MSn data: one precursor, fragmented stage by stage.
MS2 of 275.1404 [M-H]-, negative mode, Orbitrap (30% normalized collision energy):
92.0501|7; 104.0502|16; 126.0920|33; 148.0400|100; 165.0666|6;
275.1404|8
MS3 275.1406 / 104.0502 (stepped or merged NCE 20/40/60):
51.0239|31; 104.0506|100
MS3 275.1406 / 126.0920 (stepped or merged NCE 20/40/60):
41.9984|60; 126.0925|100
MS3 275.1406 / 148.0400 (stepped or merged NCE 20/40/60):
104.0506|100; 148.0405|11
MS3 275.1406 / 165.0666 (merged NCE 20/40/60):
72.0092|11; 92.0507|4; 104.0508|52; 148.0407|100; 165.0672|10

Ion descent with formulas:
C15H19N2O3-, minus C8H13NO3 gives C7H6N-
C15H19N2O3-, minus C8H7NO2 gives C7H12NO-
C15H19N2O3-, minus C7H13NO gives C8H6NO2-
C15H19N2O3-, minus C7H10O gives C8H9N2O2-
Chemical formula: C15H20N2O3. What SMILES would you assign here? O=C(NC(Cc1ccccn1)C(=O)O)C1CCCCC1.
